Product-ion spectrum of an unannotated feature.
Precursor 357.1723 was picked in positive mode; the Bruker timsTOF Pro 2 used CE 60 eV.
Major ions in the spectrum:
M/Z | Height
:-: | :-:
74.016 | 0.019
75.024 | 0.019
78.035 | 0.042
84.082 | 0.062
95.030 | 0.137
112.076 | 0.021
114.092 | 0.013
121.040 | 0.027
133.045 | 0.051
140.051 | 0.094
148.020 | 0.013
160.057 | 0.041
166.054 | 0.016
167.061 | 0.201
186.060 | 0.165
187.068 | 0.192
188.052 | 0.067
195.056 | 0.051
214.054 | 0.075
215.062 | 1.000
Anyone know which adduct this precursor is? [M+H]+
Which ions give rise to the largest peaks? 215.062 C12H8FN2O+; 187.068 C11H8FN2+; 186.060 C11H7FN2+
Elemental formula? C19H21FN4O2
How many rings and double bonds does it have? 11
Structure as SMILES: CNC(=O)C1(C)CCN(C(=O)c2cccnc2Nc2cccc(F)c2)C1
